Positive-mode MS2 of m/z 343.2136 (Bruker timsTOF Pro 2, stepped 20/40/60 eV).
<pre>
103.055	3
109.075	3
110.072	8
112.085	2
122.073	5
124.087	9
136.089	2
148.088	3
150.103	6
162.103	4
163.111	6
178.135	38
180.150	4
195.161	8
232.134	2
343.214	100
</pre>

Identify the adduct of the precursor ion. [M+H]+
Candidate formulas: C11H28ClFN8O (+1.3 ppm), C19H26N4O2 (+2.2 ppm), C16H30ClF3N2 (+4.0 ppm), C24H26N2 (-9.6 ppm); 33 CHNOPSFCl formulas within 10 ppm
Deduce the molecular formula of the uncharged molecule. C19H26N4O2
Major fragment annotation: 195.161 C10H19N4+; 178.135 C10H16N3+; 150.103 C8H12N3+; 124.087 C6H10N3+; 110.072 C5H8N3+
In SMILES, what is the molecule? Cc1cc(N2CCCC(NC(=O)C(O)Cc3ccccc3)C2)n(C)n1
